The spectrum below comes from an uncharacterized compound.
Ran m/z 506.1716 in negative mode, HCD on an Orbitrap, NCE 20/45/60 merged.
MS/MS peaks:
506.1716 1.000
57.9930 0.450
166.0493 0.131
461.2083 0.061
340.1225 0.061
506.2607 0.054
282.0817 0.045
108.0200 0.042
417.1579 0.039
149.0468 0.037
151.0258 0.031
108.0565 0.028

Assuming [M-H]-, subtracting the adduct gives 506.1716 + 1.0073 = 507.1789 Da for the neutral.
formula_candidates=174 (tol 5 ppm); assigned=C23H25N9O3S; error=-2.4 ppm; rdbe=16
How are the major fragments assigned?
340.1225 C17H18N5OS-, loss of C6H6N4O2
282.0817 C14H12N5S-, loss of C9H12N4O3
151.0258 C5H3N4O2-, loss of C18H21N5OS
149.0468 C6H5N4O-, loss of C17H19N5O2S
108.0200 C4H2N3O-, loss of C19H22N6O2S
57.9930 CNO2-, loss of C22H24N8OS
Explained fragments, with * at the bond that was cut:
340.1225 *Cc1cc2nc(-c3ccc(NC)nc3)nc(N3CCOCC3)c2s1
282.0817 *c1nc(-c2ccc(NC)nc2)nc2cc(CN(*)C)sc12
151.0258 *N(*)c1ncc(C(=O)NO)cn1
149.0468 *NC(=O)c1cnc(N(*)C)nc1
The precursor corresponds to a C23H25N9O3S species with structure CNc1ccc(-c2nc(N3CCOCC3)c3sc(CN(C)c4ncc(C(=O)NO)cn4)cc3n2)cn1.
